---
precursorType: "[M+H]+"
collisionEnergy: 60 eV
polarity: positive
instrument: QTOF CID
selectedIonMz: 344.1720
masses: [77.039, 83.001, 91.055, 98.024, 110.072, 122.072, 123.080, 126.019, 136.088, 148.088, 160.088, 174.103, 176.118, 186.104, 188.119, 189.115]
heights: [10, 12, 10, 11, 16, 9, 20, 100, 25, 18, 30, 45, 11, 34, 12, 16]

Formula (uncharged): C17H21N5O3. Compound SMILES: COc1cc(C(=O)N2CC(c3nc(C4CC4)n[nH]3)C(C3CC3)C2)on1. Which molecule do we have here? 3-cyclopropyl-5-[(3R,4R)-4-cyclopropyl-1-(3-methoxy-1,2-oxazole-5-carbonyl)pyrrolidin-3-yl]-1H-1,2,4-triazole.
